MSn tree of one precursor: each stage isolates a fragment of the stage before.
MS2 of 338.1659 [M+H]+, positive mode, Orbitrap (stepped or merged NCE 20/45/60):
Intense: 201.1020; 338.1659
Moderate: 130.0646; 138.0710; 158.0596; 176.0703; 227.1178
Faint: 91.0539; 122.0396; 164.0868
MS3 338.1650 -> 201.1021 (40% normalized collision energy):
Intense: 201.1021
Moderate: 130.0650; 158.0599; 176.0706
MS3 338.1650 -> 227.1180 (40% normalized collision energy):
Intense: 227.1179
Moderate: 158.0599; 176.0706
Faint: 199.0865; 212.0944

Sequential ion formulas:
C20H21FN3O+ -(C8H8FN)-> C12H13N2O+
C20H21FN3O+ -(C6H6FN)-> C14H15N2O+
What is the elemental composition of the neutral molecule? C20H20FN3O
SMILES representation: Cc1cc(N2CCN(c3ccc(F)cc3)CC2)nc2cc(O)ccc12
